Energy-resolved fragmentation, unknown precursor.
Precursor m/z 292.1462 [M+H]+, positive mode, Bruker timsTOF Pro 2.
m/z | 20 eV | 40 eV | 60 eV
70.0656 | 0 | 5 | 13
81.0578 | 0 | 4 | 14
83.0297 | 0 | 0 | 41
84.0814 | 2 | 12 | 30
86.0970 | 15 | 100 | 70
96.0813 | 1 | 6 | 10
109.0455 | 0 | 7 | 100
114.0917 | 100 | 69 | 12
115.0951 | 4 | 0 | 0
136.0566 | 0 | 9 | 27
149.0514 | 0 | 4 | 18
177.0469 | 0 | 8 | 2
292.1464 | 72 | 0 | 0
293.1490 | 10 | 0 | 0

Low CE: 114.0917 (C6H12NO+) most intense. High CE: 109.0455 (C7H6F+) most intense.
{"fragments": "149.0514 C8H6FN2+, 114.0917 C6H12NO+, 109.0455 C7H6F+, 96.0813 C6H10N+, 86.0970 C5H12N+, 84.0814 C5H10N+, 81.0578 C5H7N+, 70.0656 C4H8N+", "formula": "C15H18FN3O2", "smiles": "Cc1ccc(-c2noc(C3CN(C)CC(C)O3)n2)cc1F"}
